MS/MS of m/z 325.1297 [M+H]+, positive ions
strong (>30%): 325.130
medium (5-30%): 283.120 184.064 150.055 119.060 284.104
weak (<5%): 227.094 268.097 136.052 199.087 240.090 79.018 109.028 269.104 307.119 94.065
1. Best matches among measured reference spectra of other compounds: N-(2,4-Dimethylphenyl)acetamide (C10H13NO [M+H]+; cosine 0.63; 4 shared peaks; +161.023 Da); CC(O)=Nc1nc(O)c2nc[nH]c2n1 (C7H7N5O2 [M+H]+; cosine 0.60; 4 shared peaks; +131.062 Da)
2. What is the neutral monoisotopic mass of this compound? 324.1222
3. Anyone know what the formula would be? C17H16N4O3
4. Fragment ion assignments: 283.120 C15H15N4O2+, 227.094 C12H11N4O+, 136.052 C8H8O2+, 109.028 C6H5O2+, 79.018 C5H3O+
5. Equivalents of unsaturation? 12
6. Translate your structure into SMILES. CC(=O)Nc1cc2nn(-c3ccc4c(c3)OCCO4)nc2cc1C
7. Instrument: Orbitrap ID-X
8. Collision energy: stepped or merged NCE 20/45/60
